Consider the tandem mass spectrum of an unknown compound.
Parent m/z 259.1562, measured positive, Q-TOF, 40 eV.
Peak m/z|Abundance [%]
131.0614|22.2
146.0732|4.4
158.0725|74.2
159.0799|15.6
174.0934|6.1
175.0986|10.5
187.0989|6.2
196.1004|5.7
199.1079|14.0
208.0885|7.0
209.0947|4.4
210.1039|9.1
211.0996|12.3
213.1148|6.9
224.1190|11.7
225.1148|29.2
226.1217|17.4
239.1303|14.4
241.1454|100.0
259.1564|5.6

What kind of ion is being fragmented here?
[M+H]+
Determine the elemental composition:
C14H18N4O
Canonical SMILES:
CNc1nc(N2CCC(C)(O)C2)nc2ccccc12
